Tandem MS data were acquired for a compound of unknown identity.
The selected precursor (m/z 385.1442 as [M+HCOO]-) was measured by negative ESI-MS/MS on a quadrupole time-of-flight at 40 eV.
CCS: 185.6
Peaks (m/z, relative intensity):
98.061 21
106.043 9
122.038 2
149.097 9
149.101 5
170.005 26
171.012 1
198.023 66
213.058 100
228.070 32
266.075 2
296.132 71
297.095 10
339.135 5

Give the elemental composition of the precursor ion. C17H25N2O6S-. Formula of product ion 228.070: C10H14NO3S-. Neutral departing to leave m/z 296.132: C2H3NO3. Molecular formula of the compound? C16H24N2O4S. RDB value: 6. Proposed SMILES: Cc1cc(S(=O)(=O)N2CC(C)C(C(N)=O)C2)ccc1OC(C)C. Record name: (3S,4S)-4-methyl-1-[3-methyl-4-(propan-2-yloxy)benzenesulfonyl]pyrrolidine-3-carboxamide.
